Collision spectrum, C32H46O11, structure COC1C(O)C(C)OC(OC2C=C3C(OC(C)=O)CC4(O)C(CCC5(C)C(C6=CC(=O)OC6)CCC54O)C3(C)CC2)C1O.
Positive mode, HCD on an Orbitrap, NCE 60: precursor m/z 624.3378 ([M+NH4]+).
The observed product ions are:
tall, > 30 %: [87.044 [C4H7O2+] 85.065 [C5H9O+] 119.085 [C9H11+] 85.028 [C4H5O2+]]
medium, 5–30 %: [83.049 [C5H7O+] 173.097 [C12H13O+] 55.054 [C4H7+] 111.044 [C6H7O2+]]
